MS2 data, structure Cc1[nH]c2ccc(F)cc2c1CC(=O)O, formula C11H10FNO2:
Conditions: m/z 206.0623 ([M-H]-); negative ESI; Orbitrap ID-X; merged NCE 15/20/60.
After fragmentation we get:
intense at m/z 162.0722 [C10H9FN-].
moderate at m/z 140.0499 [C10H6N-]; 147.0487 [C9H6FN-]; 160.0565 [C10H7FN-]; 206.0623 [C11H9FNO2-].
faint at m/z 179.0387.
